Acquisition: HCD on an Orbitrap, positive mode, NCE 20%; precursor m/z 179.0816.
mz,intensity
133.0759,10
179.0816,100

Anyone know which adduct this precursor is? [M+H]+
Formula: C9H10N2O2
Annotated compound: 5,6,7,8-tetrahydroquinazoline-6-carboxylic acid
Compound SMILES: O=C(O)C1CCc2ncncc2C1
